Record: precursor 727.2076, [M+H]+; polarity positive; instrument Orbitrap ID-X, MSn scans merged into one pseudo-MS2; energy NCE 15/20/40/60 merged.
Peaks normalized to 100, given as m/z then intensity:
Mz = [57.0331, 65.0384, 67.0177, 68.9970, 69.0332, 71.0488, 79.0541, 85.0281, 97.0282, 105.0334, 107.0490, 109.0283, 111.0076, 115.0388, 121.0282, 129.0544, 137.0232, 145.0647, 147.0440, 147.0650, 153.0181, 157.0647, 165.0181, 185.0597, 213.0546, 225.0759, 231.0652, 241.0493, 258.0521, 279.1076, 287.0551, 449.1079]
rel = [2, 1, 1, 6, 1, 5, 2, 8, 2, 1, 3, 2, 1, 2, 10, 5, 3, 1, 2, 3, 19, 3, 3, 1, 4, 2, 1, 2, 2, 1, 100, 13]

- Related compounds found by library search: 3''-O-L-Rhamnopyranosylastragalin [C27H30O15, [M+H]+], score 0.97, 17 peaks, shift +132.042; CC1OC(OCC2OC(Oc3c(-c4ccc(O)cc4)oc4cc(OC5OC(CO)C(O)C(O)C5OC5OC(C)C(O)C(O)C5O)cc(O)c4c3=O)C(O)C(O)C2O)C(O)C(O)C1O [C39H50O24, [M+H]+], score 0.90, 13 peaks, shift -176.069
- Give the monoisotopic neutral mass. 726.2007
- What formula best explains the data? C32H38O19
- Note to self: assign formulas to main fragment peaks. 449.1079 C21H21O11+, 287.0551 C15H11O6+, 153.0181 C7H5O4+, 129.0544 C6H9O3+, 121.0282 C7H5O2+, 85.0281 C4H5O2+, 71.0488 C4H7O+, 68.9970 C3HO2+
- Can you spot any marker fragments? 153.0181 = flavonoid A-ring RDA ion (1,3A+)
- What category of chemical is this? Phenylpropanoids and polyketides / Flavonoids
- Detected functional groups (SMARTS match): phenol, alcohol, glycoside, benzene ring
- Proposed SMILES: CC1OC(OCC2OC(Oc3c(-c4ccc(O)cc4)oc4cc(O)cc(O)c4c3=O)C(OC3OCC(O)C(O)C3O)C(O)C2O)C(O)C(O)C1O
- Which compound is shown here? Camelliaside B
- From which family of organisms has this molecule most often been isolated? Fabaceae
